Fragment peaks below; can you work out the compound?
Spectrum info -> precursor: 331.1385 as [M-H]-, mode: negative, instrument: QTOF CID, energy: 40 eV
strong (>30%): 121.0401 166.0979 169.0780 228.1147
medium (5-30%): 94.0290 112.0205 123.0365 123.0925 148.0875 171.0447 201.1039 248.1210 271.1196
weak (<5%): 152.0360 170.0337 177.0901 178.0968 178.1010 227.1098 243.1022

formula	C14H19F3N4O2
smiles	CC(C)(C)c1cc(C(=O)N2CC(C(N)=O)C(C(F)(F)F)C2)[nH]n1
